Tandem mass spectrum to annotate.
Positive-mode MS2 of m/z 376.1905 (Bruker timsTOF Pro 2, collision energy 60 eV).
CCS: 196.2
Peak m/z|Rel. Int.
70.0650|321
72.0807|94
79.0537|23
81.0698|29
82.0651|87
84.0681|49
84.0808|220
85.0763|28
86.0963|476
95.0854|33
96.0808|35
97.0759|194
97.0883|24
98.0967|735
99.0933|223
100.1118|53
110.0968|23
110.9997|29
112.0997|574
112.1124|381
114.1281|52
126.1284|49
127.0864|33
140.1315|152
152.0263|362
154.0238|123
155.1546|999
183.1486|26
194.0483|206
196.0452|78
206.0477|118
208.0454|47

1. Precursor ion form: [M+H]+
2. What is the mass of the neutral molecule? 375.1826
3. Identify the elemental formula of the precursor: C19H27ClN5O+
4. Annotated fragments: 155.1546 C9H19N2+; 112.1124 C7H14N+; 112.0997 C6H12N2+; 98.0967 C6H12N+; 86.0963 C5H12N+
5. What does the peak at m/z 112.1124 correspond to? C7H14N+
6. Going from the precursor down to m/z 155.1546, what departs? C10H8ClN3O
7. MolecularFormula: C19H26ClN5O
8. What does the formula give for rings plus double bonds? 9
9. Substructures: lactam, tertiary amine, benzene ring, piperazine, aryl chloride
10. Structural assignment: C1(C)C(=O)N(CC(C)C)CCN1Cc1nnc(-c2ccc(Cl)cc2)n1C
